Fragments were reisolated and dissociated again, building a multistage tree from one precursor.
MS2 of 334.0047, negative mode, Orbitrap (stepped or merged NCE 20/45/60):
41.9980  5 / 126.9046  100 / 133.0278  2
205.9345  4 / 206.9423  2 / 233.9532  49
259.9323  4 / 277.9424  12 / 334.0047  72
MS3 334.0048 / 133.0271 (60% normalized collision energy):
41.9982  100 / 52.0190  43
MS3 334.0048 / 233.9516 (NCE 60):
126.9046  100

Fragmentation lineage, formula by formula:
C10H13IN3O2-, minus C4H10IO gives C6H3N3O-
C10H13IN3O2-, minus C5H8O2 gives C5H5IN3-
adduct	[M-H]-
formula	C10H14IN3O2
smiles	CC(C)(C)OC(=O)N1Cc2[nH]nc(I)c2C1
